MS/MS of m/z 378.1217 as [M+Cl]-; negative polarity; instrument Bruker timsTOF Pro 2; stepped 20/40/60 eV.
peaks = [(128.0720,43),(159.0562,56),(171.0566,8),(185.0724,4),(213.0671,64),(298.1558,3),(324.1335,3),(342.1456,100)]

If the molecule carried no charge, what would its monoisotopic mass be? 343.1532. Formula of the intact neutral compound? C18H21N3O4. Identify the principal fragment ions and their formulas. 342.1456 C18H20N3O4-; 213.0671 C12H9N2O2-; 159.0562 C9H7N2O-. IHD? 10. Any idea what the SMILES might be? O=C(CCCc1nc2ccccc2c(=O)[nH]1)NC1(C(=O)O)CCCC1.
